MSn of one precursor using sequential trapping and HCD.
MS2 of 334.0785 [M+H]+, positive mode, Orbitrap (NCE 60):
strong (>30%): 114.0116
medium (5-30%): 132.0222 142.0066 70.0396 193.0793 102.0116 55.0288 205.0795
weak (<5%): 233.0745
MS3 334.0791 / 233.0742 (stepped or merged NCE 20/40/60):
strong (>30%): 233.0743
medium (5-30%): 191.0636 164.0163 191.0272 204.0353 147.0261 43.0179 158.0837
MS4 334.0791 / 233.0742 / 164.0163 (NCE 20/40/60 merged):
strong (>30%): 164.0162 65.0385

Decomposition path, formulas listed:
C14H16N5OS2+, minus C2H3N3S gives C12H13N2OS+
Which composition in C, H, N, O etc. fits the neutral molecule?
C14H15N5OS2
Give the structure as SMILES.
CC1CCc2c(sc(NC(=O)CSc3ncn[nH]3)c2C#N)C1
